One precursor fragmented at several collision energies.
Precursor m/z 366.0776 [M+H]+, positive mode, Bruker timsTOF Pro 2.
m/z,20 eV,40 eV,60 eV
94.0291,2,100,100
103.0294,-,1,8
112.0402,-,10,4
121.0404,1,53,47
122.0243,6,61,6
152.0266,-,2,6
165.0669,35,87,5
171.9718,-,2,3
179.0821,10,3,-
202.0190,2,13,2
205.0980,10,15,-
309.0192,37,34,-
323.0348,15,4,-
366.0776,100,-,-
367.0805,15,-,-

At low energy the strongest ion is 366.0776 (C17H18Cl2N3O2+), but at high energy 94.0291 (C5H4NO+) outgrows it.
1. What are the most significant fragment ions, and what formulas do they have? 323.0348 C15H13Cl2N2O2+; 309.0192 C14H11Cl2N2O2+; 205.0980 C11H13N2O2+; 202.0190 C9H10Cl2N+; 179.0821 C9H11N2O2+; 122.0243 C6H4NO2+; 121.0404 C6H5N2O+; 94.0291 C5H4NO+
2. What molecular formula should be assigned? C17H17Cl2N3O2
3. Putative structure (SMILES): CC1CN(c2cc(Cl)ccc2Cl)CCN1C(=O)c1cccc(=O)[nH]1
